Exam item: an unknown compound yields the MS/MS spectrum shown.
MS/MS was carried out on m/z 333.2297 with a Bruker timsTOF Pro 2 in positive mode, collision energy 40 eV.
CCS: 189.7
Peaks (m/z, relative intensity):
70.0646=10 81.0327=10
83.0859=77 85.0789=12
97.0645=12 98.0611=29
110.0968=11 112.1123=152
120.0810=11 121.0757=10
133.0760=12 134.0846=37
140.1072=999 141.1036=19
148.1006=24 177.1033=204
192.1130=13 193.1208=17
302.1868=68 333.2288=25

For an [M+H]+ ion, the uncharged species has mass 333.2297 - 1.0073 = 332.2224 Da.
How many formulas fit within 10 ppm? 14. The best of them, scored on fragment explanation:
C11H28N10S +1.5 ppm, 82%
C18H28N4O2 +3.6 ppm, 99%
C13H29ClN8 +6.2 ppm, 89%
C13H26F2N8 -7.3 ppm, 90%
C11H25FN10O +8.2 ppm, 86%
The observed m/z 98.0611 matches C5H8NO+, which is contained in C18H28N4O2 and absent from C13H26F2N8.
Top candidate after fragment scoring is C18H28N4O2 at +3.6 ppm with RDBE 7.
Main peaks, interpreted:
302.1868 C17H24N3O2+, loss of methylamine (CH5N)
177.1033 C10H13N2O+, loss of C8H16N2O
140.1072 C8H14NO+, loss of C10H15N3O
134.0846 C8H10N2+, loss of C10H19N2O2
112.1123 C7H14N+, loss of C11H15N3O2
83.0859 C6H11+, loss of C12H18N4O2
Confirmed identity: (2S,4S)-1,2-dimethyl-N-{[2-(morpholin-4-yl)pyridin-4-yl]methyl}piperidine-4-carboxamide, C18H28N4O2, CC1CC(C(=O)NCc2ccnc(N3CCOCC3)c2)CCN1C
